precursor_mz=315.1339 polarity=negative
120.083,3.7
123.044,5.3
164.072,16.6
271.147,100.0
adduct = [M-H]-
formula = C17H20N2O4
precursor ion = C17H19N2O4-
fragments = 271.147 C16H19N2O2-; 164.072 C9H10NO2-; 120.083 C8H10N-
groups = carboxylic acid; amide; benzene ring
smiles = C(C(=O)O)c1ccccc1NC(=O)CC(C)c1c(C)noc1C
name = 2-{2-[3-(3,5-dimethyl-1,2-oxazol-4-yl)butanamido]phenyl}acetic acid
instrument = Bruker timsTOF Pro 2
collision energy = 20 eV
ccs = 176.0
